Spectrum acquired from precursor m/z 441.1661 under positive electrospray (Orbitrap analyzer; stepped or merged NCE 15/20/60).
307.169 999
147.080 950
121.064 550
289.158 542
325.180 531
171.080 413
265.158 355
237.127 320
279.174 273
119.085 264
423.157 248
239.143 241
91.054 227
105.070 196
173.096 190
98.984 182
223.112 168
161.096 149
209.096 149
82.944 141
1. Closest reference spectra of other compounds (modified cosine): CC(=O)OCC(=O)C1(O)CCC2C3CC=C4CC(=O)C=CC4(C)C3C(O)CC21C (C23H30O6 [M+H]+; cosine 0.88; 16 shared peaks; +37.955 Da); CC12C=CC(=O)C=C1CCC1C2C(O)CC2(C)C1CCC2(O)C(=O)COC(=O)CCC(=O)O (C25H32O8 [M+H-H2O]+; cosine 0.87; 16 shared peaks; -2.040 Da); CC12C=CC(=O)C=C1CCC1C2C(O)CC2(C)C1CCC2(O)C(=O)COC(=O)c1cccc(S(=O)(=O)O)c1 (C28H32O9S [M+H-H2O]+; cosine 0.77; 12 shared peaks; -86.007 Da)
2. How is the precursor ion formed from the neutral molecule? [M+H]+
3. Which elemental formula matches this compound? C21H29O8P
4. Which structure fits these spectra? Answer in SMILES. CC12C=CC(=O)C=C1CCC1C2C(O)CC2(C)C1CCC2(O)C(=O)COP(=O)(O)O
5. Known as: Prednisolone phosphate
